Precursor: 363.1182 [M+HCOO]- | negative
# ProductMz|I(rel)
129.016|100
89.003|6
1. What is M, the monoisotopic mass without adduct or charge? 318.1191
2. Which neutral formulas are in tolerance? C9H23FN4O3S2 (+1.4 ppm), C14H17F3N2O3 (+2.7 ppm), C7H23ClN8S2 (+7.7 ppm), C22H19Cl (+7.8 ppm), C19H17F3O (-9.9 ppm); 56 CHNOPSFCl formulas within 10 ppm
3. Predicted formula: C14H17F3N2O3
4. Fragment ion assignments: 129.016 C6H3F2O-, 89.003 C6HO-
5. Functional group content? alcohol; urea; benzene ring; pyrrolidine; aryl fluoride
6. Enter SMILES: O=C(NCCOc1ccc(F)cc1F)N1CC(F)CC1CO
7. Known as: N-[2-(2,4-difluorophenoxy)ethyl]-4-fluoro-2-(hydroxymethyl)pyrrolidine-1-carboxamide
8. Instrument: Bruker timsTOF Pro 2
9. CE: 40 eV
10. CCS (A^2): 178.8
